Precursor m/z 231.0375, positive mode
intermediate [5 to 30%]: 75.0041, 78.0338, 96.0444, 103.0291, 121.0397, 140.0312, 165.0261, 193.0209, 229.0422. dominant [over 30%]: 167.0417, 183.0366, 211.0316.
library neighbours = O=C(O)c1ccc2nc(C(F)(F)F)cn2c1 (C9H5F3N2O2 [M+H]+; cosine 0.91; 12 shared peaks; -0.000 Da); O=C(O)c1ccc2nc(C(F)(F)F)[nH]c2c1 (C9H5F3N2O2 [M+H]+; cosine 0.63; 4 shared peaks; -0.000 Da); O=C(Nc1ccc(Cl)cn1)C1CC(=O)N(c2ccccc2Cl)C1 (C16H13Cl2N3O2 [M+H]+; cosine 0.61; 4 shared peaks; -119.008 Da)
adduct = [M+H]+
formula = C9H5F3N2O2
fragments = 211.0316 C9H5F2N2O2+; 183.0366 C8H5F2N2O+; 167.0417 C8H5F2N2+
rdbe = 7
groups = carboxylic acid, pyridine, imidazole, trifluoromethyl
smiles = O=C(O)c1ccn2cc(C(F)(F)F)nc2c1
instrument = Orbitrap ID-X
collision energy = NCE 60
